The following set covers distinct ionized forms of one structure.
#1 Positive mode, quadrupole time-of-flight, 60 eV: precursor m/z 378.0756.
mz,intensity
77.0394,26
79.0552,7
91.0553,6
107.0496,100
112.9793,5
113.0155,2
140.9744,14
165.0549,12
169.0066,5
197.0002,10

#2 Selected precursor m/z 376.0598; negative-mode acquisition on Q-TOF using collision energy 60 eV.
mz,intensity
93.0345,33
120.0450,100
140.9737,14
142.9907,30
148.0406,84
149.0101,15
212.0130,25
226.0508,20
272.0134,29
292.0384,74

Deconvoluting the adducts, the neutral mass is 377.0683 from 378.0756 as [M+H]+; 377.0671 from 376.0598 as [M-H]-.
{"formula": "C18H16ClNO6", "fragments": "from the [M-H]- precursor, 292.0384 C14H11ClNO4-; 148.0406 C8H6NO2-; 142.9907 C6H4ClO2-; 120.0450 C7H6NO-; 93.0345 C6H5O-", "smiles": "O=C(O)COc1cccc(CNC(=O)c2cc(Cl)c3c(c2)OCCO3)c1"}
